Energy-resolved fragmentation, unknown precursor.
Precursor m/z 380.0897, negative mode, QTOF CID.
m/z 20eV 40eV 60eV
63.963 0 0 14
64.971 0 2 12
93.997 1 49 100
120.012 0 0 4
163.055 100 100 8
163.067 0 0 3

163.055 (C5H11N2O2S-) is most intense at low collision energy but is overtaken by 93.997 (CH4NO2S-) at high collision energy.
What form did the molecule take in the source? [M-H]-. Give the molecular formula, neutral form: C14H18F3N3O4S. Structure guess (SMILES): CNS(=O)(=O)C1CCN(C(=O)NCc2ccc(OC(F)(F)F)cc2)C1.
